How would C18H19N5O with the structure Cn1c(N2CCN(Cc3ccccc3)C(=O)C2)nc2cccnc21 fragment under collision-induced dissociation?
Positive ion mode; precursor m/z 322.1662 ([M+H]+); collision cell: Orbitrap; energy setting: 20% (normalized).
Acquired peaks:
91.054(0.10) <C7H7+> | 134.096(0.10) <C9H12N+>
189.077(0.05) <C9H9N4O+> | 322.166(1.00) <C18H20N5O+>
